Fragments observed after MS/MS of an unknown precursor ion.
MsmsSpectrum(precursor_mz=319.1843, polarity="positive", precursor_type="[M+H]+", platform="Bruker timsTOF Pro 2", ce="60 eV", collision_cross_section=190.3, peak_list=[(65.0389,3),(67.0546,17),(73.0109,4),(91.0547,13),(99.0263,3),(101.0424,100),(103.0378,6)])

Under [M+H]+, neutral M equals 319.1843 - 1.0073 = 318.1770 Da.
Taking C18H26N2OS from the 27 candidates at 10 ppm (+1.4 ppm error, RDBE 7).
Fragment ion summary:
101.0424 C5H9S+, loss of C13H18N2O
91.0547 C7H7+, loss of C11H20N2OS; benzyl/tropylium
73.0109 C3H5S+, loss of C15H22N2O
67.0546 C5H7+, loss of C13H20N2OS
These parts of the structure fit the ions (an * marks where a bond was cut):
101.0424 *C1CCCSC1
91.0547 *Cc1ccc(*)cc1
67.0546 *CCCCC*
Hence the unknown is O=C(c1ccc(CNC2CCCSC2)cc1)N1CCCCC1, corresponding to C18H26N2OS.
